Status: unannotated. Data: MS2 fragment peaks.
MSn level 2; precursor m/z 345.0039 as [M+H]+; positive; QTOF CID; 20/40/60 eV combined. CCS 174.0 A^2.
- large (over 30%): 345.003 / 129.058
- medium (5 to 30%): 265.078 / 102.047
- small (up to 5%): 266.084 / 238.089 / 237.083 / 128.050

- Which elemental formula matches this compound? C16H10BrFN2O
- Detected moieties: amide; benzene ring; pyridine; aryl fluoride; aryl bromide
- 2D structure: O=C(Nc1cc(F)ccc1Br)c1ccc2ncccc2c1
